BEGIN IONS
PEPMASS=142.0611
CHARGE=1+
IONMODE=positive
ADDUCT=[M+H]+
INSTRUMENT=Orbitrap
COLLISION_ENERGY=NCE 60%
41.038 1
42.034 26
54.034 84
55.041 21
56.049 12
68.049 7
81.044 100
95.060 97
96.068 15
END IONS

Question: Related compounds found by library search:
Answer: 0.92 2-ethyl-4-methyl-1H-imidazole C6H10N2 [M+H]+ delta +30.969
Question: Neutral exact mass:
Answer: 141.0538
Question: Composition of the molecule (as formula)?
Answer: C5H7N3O2
Question: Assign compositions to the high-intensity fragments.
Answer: 96.068 C5H8N2+, 95.060 C5H7N2+, 81.044 C4H5N2+
Question: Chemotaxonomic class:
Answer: Organoheterocyclic compounds > Azoles > Imidazoles
Question: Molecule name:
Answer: dimetridazole
Question: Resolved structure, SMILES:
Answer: O=[N+]([O-])c1cnc(C)n1C
